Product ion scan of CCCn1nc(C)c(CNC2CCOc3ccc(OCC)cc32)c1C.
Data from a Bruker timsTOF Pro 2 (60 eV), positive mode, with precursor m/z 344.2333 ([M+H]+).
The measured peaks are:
peak_mz = [68.0495,82.0661,94.0658,97.0765,108.0690,109.0766,121.0646,151.1238];
abundance = [13.7,26.2,31.6,15.2,31.0,100.0,23.0,29.1];
label = ["C4H6N+","","C6H8N+","C5H9N2+","C6H8N2+","C6H9N2+","C8H9O+","C9H15N2+"]
CCS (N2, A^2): 177.2
